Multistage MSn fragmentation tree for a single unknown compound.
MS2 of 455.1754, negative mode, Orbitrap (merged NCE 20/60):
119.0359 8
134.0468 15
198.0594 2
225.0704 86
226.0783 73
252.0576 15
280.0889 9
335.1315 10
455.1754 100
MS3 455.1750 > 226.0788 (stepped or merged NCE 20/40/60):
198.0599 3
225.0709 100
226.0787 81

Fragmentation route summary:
C24H20FN8O- -(C11H11N5O)-> C13H9FN3-
adduct	[M-H]-
formula	C24H21FN8O
smiles	O=C(Nc1ccc2nc(-c3cccc(F)c3)[nH]c2c1)C1CCN(c2ccc3nncn3n2)CC1
